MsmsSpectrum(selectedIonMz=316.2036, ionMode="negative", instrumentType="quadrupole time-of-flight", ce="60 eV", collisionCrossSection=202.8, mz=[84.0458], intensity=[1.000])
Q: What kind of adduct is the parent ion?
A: [M-H]-
Q: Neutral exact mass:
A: 317.2103
Q: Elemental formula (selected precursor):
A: C18H26N3O2-
Q: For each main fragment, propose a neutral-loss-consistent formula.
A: 84.0458 C4H6NO-
Q: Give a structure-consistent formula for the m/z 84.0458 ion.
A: C4H6NO-
Q: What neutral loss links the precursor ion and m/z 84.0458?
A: C14H20N2O
Q: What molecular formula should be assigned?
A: C18H27N3O2
Q: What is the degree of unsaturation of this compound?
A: 7
Q: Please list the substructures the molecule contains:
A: amide; lactam; tertiary amine; benzene ring
Q: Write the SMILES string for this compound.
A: CC(CC(=O)Nc1ccc(CCN(C)C)cc1)N1CCCC1=O
